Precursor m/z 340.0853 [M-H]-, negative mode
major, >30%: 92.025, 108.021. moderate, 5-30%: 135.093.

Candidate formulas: C9H20N5O5PS (+0.9 ppm), C9H18ClFN7O2P (-1.9 ppm), C15H19NO6S (-2.1 ppm), C10H18Cl2FN7O (-2.4 ppm), C10H13FN9O2P (+3.5 ppm); 76 CHNOPSFCl formulas within 10 ppm. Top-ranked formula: C15H19NO6S. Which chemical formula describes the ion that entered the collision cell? C15H18NO6S-. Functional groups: carboxylic acid; sulfonamide; benzene ring. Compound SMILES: O=C(O)COc1ccc(S(=O)(=O)N2CCOCC3(CC3)C2)cc1. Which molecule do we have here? 2-(4-{5-oxa-8-azaspiro[2.6]nonane-8-sulfonyl}phenoxy)acetic acid. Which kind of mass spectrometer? Bruker timsTOF Pro 2. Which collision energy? 60 eV. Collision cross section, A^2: 195.8.
